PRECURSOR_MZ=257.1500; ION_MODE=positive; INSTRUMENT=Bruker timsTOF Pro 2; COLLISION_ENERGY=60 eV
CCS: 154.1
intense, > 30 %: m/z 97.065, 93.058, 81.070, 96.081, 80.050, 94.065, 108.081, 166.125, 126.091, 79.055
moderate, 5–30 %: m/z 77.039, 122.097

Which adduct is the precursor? [M+H]+
Q: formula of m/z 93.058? C6H7N+
Chemical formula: C12H20N2O4
Substance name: (3aR,7aR)-2-(2-hydroxy-2-methylpropanoyl)-octahydropyrano[3,4-c]pyrrole-7a-carboxamide
Translate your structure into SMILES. CC(C)(O)C(=O)N1CC2COCCC2(C(N)=O)C1
